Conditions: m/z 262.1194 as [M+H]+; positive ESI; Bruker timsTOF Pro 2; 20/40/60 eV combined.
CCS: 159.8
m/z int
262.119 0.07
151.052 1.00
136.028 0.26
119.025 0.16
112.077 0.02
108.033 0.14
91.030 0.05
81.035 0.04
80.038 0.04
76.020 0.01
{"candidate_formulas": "C13H15N3O3 (+3.0 ppm), C8H16ClN7O (+6.3 ppm), C10H19N3O3S (-9.9 ppm); 16 CHNOPSFCl formulas within 10 ppm", "formula": "C13H15N3O3", "groups": "methoxy, urea, pyridine, furan", "smiles": "COc1ccc(NC(=O)N(C)Cc2ccco2)cn1"}
